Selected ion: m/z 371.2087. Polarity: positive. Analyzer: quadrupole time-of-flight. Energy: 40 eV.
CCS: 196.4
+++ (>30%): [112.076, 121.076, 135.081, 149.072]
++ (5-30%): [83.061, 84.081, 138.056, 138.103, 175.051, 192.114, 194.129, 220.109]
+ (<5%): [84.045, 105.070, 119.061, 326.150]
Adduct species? [M+H]+. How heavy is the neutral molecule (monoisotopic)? 370.2005. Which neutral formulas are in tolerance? C20H26N4O3 (+2.5 ppm), C18H28F2N4S (+3.1 ppm), C10H24F2N10O3 (+3.6 ppm); 55 CHNOPSFCl formulas within 10 ppm. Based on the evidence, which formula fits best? C20H26N4O3. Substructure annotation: amide; lactam; methoxy; benzene ring; imidazole. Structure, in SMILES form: CCN1C(=O)CC(C(=O)NCc2cc(C)cc(OC)c2)C1c1nccn1C.
